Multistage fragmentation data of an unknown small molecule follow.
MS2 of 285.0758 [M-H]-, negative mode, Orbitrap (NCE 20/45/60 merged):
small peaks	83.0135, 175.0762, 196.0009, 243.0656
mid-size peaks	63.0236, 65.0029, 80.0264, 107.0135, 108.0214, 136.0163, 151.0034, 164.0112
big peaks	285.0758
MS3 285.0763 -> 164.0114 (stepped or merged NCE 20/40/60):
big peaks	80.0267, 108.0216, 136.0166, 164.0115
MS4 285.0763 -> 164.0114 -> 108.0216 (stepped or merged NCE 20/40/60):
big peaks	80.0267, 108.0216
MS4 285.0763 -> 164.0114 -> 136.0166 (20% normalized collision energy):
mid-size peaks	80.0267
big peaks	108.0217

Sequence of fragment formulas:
C16H13O5- -(C8H9O)-> C8H4O4- -(C2O2)-> C6H4O2-
C16H13O5- -(C8H9O)-> C8H4O4- -(CO)-> C7H4O3-
Formula: C16H14O5
Class: Flavonoids / O-methylated flavonoids
Smiles: COc1ccc(C2CC(=O)c3c(O)cc(O)cc3O2)cc1
Name: Isosakuranetin
